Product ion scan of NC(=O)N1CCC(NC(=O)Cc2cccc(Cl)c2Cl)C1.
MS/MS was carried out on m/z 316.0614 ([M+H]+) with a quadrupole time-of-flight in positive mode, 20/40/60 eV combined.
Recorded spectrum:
# abundant, above 30% of base peak
299.035 [C13H13Cl2N2O2+] / 158.977 [C7H5Cl2+]
# less abundant, 5-30%
123.000 [C7H4Cl+] / 113.072 [C5H9N2O+] / 85.041 [C3H5N2O+] / 70.066 [C4H8N+]
Collision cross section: 166.0
